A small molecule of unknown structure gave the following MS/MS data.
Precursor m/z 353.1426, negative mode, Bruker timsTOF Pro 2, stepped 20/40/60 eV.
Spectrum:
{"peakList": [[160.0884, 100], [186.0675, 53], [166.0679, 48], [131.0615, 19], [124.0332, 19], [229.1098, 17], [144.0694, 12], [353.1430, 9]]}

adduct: [M-H]-
formula: C19H19FN4O2
smiles: Cc1cccc2[nH]c(CNC(=O)N3CCOc4cc(F)ccc4C3)nc12
